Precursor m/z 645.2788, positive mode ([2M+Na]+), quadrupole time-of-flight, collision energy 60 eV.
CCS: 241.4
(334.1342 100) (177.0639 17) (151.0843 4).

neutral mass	311.1445
formula	C15H19F2N3O2
precursor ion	C30H38F4N6NaO4+
smiles	CC1CCNC(=O)C1NC(=O)NCCc1cc(F)ccc1F
name	1-[2-(2,5-difluorophenyl)ethyl]-3-(4-methyl-2-oxopiperidin-3-yl)urea
